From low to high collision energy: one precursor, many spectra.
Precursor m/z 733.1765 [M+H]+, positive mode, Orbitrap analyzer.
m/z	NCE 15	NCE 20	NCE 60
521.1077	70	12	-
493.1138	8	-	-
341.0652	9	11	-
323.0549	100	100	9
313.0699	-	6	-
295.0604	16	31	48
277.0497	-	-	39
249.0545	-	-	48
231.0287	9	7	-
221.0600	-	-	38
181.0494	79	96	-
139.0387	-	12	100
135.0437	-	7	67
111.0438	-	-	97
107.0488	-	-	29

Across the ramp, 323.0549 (C18H11O6+) is the base peak at the low end and 139.0387 (C7H7O3+) at the high end.
Question: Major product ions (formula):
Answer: 521.1077 C27H21O11+; 341.0652 C18H13O7+; 323.0549 C18H11O6+; 295.0604 C17H11O5+; 277.0497 C17H9O4+; 249.0545 C16H9O3+; 221.0600 C15H9O2+; 181.0494 C9H9O4+
Question: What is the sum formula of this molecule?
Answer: C37H32O16
Question: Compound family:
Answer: Phenylpropanoids and polyketides > 2-arylbenzofuran flavonoids
Question: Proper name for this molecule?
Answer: 9''-Methyl salvianolate B
Question: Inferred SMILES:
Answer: c1(CC(OC(=O)C2c3c(C=CC(=O)OC(Cc4ccc(O)c(O)c4)C(=O)O)ccc(O)c3OC2c2ccc(O)c(O)c2)C(=O)OC)ccc(O)c(O)c1
